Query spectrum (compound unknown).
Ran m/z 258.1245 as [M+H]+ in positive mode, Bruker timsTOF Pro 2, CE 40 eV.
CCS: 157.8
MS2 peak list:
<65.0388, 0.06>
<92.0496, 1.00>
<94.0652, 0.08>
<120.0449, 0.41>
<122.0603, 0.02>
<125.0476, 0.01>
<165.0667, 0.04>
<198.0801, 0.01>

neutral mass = 257.1164
fragments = 165.0667 C8H9N2O2+; 120.0449 C7H6NO+; 94.0652 C6H8N+; 92.0496 C6H6N+
formula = C14H15N3O2
groups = amide; methoxy; pyridine
smiles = COc1ccc(C)nc1NC(=O)c1ccc(C)nc1
